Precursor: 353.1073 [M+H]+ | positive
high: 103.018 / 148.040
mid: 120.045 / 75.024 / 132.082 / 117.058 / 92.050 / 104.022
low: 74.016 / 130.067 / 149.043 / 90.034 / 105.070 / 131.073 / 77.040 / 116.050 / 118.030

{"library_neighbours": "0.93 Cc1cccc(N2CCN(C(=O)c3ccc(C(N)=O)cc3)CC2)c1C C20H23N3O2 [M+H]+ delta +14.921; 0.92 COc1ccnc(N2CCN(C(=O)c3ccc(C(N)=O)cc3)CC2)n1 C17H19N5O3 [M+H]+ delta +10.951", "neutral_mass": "352.0994", "formula": "C18H16N4O2S", "fragments": "148.040 C8H6NO2+; 120.045 C7H6NO+; 103.018 C7H3O+; 92.050 C6H6N+; 75.024 C6H3+; 74.016 C6H2+", "rdbe": "13", "smiles": "Cc1ccc(-c2nnc(NC(=O)c3ccc(C(N)=O)cc3)s2)c(C)c1", "instrument": "Bruker timsTOF Pro 2", "collision_energy": "60 eV", "ccs": "190.3"}
